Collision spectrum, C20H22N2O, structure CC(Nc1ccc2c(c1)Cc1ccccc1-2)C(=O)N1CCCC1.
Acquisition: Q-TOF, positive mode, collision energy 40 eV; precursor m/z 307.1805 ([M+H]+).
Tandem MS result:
tall | 208.113
medium | 181.089 166.078 180.082 191.086
short | 165.071 193.089 72.081 207.105 179.086 206.097
CCS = 180.1
